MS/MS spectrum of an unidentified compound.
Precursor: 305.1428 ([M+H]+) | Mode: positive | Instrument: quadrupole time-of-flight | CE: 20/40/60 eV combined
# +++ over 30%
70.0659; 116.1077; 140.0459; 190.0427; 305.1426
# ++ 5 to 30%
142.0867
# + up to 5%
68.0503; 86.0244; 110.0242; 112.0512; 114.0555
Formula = C12H18F2N4O3
Smiles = CCOC1CCN(C(=O)Nc2cc(OC(F)F)n(C)n2)C1
